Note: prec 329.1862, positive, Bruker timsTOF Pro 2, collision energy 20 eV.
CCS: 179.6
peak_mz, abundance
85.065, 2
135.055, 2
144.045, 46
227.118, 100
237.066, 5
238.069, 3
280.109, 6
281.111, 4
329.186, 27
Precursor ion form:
[M+H]+
What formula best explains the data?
C19H24N2O3
Exercise: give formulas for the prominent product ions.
227.118 C14H15N2O+, 144.045 C9H6NO+
Which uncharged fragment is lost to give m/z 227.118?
C5H10O2
Compound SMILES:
Cc1cc(C#N)ccc1C(=O)N1CCC(OCC2CCCO2)CC1
